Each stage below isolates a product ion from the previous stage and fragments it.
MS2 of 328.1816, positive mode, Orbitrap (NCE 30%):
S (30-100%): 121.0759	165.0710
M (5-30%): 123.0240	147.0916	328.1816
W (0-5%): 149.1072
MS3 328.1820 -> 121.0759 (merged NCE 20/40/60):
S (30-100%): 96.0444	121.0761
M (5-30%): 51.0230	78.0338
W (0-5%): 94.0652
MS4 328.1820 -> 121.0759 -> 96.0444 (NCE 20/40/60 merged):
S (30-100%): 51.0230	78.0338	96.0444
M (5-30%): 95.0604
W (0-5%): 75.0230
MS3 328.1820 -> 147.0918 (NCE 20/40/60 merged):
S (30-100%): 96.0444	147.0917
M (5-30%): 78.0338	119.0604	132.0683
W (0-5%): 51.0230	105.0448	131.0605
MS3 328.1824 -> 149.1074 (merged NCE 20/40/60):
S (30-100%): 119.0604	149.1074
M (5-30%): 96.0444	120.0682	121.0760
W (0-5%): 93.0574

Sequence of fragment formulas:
C19H23FN3O+ -(C12H14FNO)-> C7H9N2+
C19H23FN3O+ -(C10H12FNO)-> C9H11N2+
C19H23FN3O+ -(C10H10FNO)-> C9H13N2+
1. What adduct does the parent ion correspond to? [M+H]+
2. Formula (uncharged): C19H22FN3O
3. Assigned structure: O=C(CCCN1CCN(c2ccccn2)CC1)c1ccc(F)cc1
4. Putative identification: Azaperone
